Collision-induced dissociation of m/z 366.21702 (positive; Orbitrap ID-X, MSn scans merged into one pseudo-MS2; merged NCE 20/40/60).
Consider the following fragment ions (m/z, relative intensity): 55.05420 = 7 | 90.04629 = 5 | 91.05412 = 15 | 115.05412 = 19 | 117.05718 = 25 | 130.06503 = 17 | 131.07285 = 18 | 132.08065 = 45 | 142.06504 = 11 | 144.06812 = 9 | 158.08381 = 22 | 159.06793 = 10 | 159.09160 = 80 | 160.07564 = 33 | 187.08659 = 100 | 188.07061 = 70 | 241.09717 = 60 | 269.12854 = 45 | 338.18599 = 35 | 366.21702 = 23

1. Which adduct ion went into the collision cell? [M+H]+
2. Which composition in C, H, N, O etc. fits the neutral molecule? C22H27N3O2
3. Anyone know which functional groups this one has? amide; benzene ring; pyridine
4. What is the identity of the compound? N-[5-(AZEPANE-1-CARBONYL)-2-METHYLQUINOLIN-7-YL]CYCLOBUTANECARBOXAMIDE
5. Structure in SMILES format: Cc1ccc2c(C(=O)N3CCCCCC3)cc(NC(=O)C3CCC3)cc2n1
